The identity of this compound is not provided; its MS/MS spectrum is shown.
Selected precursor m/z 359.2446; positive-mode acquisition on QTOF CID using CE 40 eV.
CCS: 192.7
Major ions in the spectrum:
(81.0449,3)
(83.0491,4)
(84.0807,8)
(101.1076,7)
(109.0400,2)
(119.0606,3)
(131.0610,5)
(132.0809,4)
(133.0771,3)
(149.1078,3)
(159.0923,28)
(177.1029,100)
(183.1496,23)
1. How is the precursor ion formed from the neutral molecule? [M+H]+
2. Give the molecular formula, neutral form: C20H30N4O2
3. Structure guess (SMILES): CC1CC1C(=O)NC1CCN(C(=O)c2c[nH]nc2C2CCCCC2)CC1
